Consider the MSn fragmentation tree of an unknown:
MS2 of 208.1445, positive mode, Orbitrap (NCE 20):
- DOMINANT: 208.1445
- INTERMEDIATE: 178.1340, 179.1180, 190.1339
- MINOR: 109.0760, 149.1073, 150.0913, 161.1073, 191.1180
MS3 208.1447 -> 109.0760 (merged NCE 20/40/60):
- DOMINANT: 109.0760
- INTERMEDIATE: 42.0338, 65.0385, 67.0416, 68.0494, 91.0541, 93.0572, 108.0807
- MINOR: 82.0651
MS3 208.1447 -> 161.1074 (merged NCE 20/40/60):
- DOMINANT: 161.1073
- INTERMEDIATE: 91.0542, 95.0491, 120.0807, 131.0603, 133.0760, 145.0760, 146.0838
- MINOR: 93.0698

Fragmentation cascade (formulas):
C11H18N3O+ -(C5H9NO)-> C6H9N2+
C11H18N3O+ -(CH5NO)-> C10H13N2+
Q: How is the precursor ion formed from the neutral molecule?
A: [M+H]+
Q: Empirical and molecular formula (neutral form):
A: C11H17N3O
Q: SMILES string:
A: Cn1cnc2c1CCNC21CCOCC1
